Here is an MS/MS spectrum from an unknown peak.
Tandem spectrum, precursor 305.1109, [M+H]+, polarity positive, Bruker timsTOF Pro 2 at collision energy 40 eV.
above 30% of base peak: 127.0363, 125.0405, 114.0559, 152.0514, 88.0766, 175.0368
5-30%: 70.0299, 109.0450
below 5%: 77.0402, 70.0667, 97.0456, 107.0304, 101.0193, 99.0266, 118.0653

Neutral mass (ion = [M+H]+): 305.1109 - 1.0073 = 304.1036 Da.
Taking C13H15F3N2O3 from the 46 candidates at 10 ppm (+0.5 ppm error, RDBE 6).
So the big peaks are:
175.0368 C8H6F3O+, loss of C5H10N2O2
114.0559 C5H8NO2+, loss of C8H8F3NO
109.0450 C7H6F+, loss of C6H10F2N2O3; fluorobenzyl
88.0766 C4H10NO+, loss of C9H6F3NO2
70.0299 C3H4NO+, loss of C10H12F3NO2
Substructures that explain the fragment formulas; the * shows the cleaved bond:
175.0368 *Cc1c(F)cccc1OC(F)F
114.0559 *C(=O)N1CCOCC1
109.0450 *Cc1c(*)cccc1F
88.0766 *N1CCOCC1
It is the C13H15F3N2O3 compound drawn as O=C(NCc1c(F)cccc1OC(F)F)N1CCOCC1.
